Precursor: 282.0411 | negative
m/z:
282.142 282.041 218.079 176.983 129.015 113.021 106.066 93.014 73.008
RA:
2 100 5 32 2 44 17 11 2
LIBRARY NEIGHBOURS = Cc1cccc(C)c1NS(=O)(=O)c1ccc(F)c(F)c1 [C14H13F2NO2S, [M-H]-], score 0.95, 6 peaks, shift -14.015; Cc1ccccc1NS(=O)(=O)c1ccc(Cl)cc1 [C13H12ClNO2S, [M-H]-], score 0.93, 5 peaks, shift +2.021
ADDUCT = [M-H]-
FORMULA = C13H11F2NO2S
PRECURSOR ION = C13H10F2NO2S-
FRAGMENTS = 176.983 C6H3F2O2S-; 113.021 C6H3F2-; 106.066 C7H8N-; 93.014 C6H2F-
SMILES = Cc1ccccc1NS(=O)(=O)c1ccc(F)c(F)c1
INSTRUMENT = Bruker timsTOF Pro 2
COLLISION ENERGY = stepped 20/40/60 eV
CCS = 156.0
